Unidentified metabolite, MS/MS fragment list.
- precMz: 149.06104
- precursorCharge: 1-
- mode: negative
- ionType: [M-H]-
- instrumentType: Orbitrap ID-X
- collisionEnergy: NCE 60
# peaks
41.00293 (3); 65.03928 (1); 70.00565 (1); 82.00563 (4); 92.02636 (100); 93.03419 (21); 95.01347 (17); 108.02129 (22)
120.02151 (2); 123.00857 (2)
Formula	C9H10O2
Groups	ketone; phenol; benzene ring
Name	4'-Hydroxypropiophenone
Smiles	CCC(=O)c1ccc(O)cc1
